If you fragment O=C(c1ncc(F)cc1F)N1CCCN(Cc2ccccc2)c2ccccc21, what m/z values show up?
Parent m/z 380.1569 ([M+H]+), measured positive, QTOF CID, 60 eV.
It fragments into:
```
91.0550, 786
114.0160, 98 C5H2F2N+
119.0609, 90
130.0662, 136
131.0622, 150
132.0698, 159
145.0770, 87
147.0926, 210
209.1085, 1000
220.1131, 208
237.1392, 73
238.1470, 71
```
Collision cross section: 180.6
